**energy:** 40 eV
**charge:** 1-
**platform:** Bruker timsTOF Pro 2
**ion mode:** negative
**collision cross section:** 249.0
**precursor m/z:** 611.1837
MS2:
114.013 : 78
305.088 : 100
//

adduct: [2M-H]-
formula: C14H15FN4OS
precursor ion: C28H29F2N8O2S2-
fragments: 305.088 C14H14FN4OS-; 114.013 C3H4N3S-
rdbe: 9
groups: urea, benzene ring, aryl fluoride
smiles: Cc1nnc(NC(=O)NC2(c3ccc(F)cc3)CCC2)s1
